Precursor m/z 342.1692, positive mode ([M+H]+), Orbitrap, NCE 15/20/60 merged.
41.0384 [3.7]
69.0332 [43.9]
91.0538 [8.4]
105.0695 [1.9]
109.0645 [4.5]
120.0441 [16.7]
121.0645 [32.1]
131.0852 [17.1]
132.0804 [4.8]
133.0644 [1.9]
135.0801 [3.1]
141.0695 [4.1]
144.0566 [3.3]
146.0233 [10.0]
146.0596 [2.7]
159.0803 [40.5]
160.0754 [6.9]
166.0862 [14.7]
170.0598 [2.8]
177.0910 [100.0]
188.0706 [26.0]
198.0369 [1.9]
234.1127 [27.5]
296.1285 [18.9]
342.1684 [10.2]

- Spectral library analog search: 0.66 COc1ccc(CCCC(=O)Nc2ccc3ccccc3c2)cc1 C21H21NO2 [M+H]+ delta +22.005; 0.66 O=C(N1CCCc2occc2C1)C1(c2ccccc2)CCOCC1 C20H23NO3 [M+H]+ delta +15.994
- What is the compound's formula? C20H23NO4
- functional_groups: ester; amide; benzene ring
- Suggested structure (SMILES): CCOC(=O)c1ccccc1NC(=O)CCCOc1ccccc1C
- Identified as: ethyl 2-{[4-(2-methylphenoxy)butanoyl]amino}benzoate
